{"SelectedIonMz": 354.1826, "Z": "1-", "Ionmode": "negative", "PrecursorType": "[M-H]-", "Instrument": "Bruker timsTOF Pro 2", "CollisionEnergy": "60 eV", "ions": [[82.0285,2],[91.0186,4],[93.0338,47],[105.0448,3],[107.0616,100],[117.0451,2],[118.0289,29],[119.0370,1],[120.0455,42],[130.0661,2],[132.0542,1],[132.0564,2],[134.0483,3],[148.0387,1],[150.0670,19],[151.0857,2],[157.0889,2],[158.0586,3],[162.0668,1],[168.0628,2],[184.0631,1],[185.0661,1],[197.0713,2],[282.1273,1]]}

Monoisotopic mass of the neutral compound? 355.1896. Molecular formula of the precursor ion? C20H24N3O3-. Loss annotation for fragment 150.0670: C13H16O2. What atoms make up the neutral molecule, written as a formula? C20H25N3O3. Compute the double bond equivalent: 10. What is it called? rac-(5R,7S)-N-[(2-cyclobutoxyphenyl)methyl]-5,7-dimethyl-1H,4H,5H,7H-pyrano[3,4-c]pyrazole-3-carboxamide. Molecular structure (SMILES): CC1Cc2c(C(=O)NCc3ccccc3OC3CCC3)n[nH]c2C(C)O1.
